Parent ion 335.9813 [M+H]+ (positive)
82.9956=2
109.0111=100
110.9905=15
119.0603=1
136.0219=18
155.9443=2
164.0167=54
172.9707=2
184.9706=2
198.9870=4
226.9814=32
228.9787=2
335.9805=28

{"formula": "C13H10BrN3OS", "smiles": "Brc1cccnc1NCc1coc(-c2cccs2)n1", "name": "3-bromo-N-{[2-(thiophen-2-yl)-1,3-oxazol-4-yl]methyl}pyridin-2-amine", "instrument": "Bruker timsTOF Pro 2", "collision_energy": "stepped 20/40/60 eV", "ccs": "161.9"}
